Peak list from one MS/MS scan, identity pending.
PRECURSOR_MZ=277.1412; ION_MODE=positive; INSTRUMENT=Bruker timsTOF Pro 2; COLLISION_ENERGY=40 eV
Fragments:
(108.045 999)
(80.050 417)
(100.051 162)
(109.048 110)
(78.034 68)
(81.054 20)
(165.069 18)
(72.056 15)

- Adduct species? [M+H]+
- What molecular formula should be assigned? C12H16N6O2
- Putative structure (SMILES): CC(C)Oc1ncccc1CNC(=O)Cn1cnnn1
- What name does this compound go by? N-{[2-(propan-2-yloxy)pyridin-3-yl]methyl}-2-(1H-1,2,3,4-tetrazol-1-yl)acetamide
